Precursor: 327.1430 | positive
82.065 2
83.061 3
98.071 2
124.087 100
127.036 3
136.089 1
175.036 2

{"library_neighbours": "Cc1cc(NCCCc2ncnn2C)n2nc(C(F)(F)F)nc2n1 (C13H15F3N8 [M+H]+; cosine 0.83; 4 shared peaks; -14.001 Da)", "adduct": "[M+H]+", "candidate_formulas": "C15H17F3N4O (+0.9 ppm), C17H21ClF2N2 (-1.3 ppm), C10H18N10OS (-8.7 ppm); 51 CHNOPSFCl formulas within 10 ppm", "formula": "C15H17F3N4O", "precursor_ion": "C15H18F3N4O+", "groups": "alcohol, secondary amine, benzene ring, aryl fluoride", "smiles": "Cn1c(CNC(CO)c2cc(F)c(F)c(F)c2)nnc1C1CC1", "instrument": "Bruker timsTOF Pro 2", "collision_energy": "40 eV", "ccs": "165.4"}
